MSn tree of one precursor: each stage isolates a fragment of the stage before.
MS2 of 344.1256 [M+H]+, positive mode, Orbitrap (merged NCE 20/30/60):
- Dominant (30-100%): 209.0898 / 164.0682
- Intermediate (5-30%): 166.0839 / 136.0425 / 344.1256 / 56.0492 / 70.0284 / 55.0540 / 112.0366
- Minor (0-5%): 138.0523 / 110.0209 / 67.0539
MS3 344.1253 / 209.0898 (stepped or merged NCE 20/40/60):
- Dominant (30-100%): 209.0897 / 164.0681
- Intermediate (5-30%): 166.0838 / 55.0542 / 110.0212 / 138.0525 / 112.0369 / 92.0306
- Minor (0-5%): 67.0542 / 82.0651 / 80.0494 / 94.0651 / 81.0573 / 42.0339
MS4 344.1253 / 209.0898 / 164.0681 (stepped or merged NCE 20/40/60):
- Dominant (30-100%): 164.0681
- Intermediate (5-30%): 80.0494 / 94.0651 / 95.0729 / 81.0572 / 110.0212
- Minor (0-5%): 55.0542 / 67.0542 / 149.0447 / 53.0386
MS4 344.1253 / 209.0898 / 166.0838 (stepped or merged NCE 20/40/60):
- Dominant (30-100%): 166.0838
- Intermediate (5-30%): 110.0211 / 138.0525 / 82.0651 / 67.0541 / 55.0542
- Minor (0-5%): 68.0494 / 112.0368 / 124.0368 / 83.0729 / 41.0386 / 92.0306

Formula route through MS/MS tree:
C12H21F3N3O3S+, minus C4H9NO2S gives C8H12F3N2O+, minus CH3NO gives C7H9F3N+
C12H21F3N3O3S+, minus C4H9NO2S gives C8H12F3N2O+, minus CHNO gives C7H11F3N+
Provide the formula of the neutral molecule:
C12H20F3N3O3S
SMILES:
O=C(NCC1CCN(CC(F)(F)F)C1)N1CCS(=O)(=O)CC1
